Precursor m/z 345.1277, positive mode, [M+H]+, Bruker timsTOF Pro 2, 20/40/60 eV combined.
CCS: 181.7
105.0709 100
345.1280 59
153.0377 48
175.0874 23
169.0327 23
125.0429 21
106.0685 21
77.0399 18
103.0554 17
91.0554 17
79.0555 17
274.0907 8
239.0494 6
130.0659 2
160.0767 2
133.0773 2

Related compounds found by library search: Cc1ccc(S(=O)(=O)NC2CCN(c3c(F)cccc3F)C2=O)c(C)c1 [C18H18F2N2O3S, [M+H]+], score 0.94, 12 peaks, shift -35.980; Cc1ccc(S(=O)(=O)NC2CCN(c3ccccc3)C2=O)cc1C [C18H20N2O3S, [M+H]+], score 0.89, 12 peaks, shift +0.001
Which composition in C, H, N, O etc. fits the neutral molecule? C18H20N2O3S
What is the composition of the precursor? C18H21N2O3S+
Peak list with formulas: 175.0874 C10H11N2O+; 169.0327 C8H9O2S+; 153.0377 C8H9OS+; 125.0429 C7H9S+; 105.0709 C8H9+; 103.0554 C8H7+; 91.0554 C7H7+; 77.0399 C6H5+
Is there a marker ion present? 77.0399 = phenyl
Ring/double-bond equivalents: 10
Substructures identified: lactam, sulfonamide, benzene ring
What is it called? 2,4-dimethyl-N-(2-oxo-1-phenylpyrrolidin-3-yl)benzene-1-sulfonamide
Annotation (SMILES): Cc1ccc(S(=O)(=O)NC2CCN(c3ccccc3)C2=O)c(C)c1
